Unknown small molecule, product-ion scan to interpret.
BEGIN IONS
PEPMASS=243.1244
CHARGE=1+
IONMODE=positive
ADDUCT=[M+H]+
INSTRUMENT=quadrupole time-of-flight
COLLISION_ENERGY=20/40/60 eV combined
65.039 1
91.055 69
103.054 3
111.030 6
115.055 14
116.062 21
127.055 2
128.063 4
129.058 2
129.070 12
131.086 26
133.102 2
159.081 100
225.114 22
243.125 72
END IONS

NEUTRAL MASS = 242.1168
FORMULA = C13H14N4O
GROUPS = amide; benzene ring
SMILES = O=C(Nc1nnc[nH]1)c1ccc2c(c1)CCCC2
